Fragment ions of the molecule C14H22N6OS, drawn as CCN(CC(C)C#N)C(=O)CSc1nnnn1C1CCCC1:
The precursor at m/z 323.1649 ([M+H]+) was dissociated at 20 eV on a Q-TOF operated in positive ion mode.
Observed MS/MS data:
intense (30-100%): 185.0749 323.1654 | moderate (5-30%): 130.0329 143.0029 143.0645 157.0800 211.0652 255.1030
Ion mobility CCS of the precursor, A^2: 171.5
